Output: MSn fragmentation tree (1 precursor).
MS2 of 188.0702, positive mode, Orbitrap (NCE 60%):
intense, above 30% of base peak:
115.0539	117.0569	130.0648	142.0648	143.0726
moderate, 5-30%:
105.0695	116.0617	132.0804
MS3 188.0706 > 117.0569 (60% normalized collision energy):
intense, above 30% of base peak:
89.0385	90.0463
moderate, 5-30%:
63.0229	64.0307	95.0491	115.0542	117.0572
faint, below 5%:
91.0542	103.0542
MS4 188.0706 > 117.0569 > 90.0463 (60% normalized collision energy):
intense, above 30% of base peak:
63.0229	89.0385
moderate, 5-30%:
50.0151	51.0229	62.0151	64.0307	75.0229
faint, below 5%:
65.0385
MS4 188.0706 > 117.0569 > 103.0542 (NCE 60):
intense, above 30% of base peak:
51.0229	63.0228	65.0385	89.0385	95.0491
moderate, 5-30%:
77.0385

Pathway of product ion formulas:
C11H10NO2+ -(C3H3O2)-> C8H7N+ -(CHN)-> C7H6+
C11H10NO2+ -(C3H3O2)-> C8H7N+ -(N)-> C8H7+
Adduct	[M+H-H2O]+
Formula	C11H11NO3
Smiles	O=C(O)Cn1cc(CO)c2ccccc21
